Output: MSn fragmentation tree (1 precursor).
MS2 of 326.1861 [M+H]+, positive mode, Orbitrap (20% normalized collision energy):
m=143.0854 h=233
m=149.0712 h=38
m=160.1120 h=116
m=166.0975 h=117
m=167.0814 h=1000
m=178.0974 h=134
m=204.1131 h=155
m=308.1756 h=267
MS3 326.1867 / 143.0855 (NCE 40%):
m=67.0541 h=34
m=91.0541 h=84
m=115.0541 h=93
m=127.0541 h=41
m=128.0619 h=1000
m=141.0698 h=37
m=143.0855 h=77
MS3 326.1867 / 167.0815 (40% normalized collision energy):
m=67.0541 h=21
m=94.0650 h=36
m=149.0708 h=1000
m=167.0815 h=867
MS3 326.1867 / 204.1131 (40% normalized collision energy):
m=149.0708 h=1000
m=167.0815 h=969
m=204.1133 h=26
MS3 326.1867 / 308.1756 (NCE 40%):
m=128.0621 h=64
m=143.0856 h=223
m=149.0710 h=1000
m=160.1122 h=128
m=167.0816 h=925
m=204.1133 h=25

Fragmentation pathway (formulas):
C19H24N3O2+, minus C8H13N3O2 gives C11H11+
C19H24N3O2+, minus C8H10O gives C11H14N3O+
C19H24N3O2+, minus H2O gives C19H22N3O+
Chemical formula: C19H23N3O2
Tentative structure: C1CCCc2c(C(=O)NCC3(C(O)c4ccccc4)CC3)n[nH]c21
